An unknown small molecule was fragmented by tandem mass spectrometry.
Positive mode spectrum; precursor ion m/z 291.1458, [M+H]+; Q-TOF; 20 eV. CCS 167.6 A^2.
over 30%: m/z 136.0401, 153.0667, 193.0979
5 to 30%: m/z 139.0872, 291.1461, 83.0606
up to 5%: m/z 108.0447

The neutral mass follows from [M+H]+ as 291.1458 - 1.0073 = 290.1385 Da.
Mass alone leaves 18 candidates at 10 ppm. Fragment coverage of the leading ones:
C14H18N4O3 +2.2 ppm, 100%
C11H22ClF3N2O +4.3 ppm, 42%
C9H19ClN8O +5.1 ppm, 100%
C8H19N8O2P +5.7 ppm, 100%
Candidate C14H18N4O3 preferred (+2.2 ppm, RDBE 8); candidates such as C9H19ClN8O achieve the same coverage only with more heteroatom kinds.
How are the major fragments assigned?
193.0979 C10H13N2O2+, loss of C4H6N2O
153.0667 C7H9N2O2+, loss of C7H10N2O
139.0872 C7H11N2O+, loss of C7H8N2O2
136.0401 C7H6NO2+, loss of C7H13N3O
108.0447 C6H6NO+, loss of C8H13N3O2
83.0606 C4H7N2+, loss of C10H12N2O3
Fragment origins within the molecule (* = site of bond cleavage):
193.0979 *C(C)(C)NC(=O)c1ncoc1C1CC1
153.0667 *NC(=O)c1ncoc1C1CC1
139.0872 *C(C)(C)c1noc(CC)n1
136.0401 *C(=O)c1ncoc1C1CC1
Best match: CCc1nc(C(C)(C)NC(=O)c2ncoc2C2CC2)no1 [C14H18N4O3]
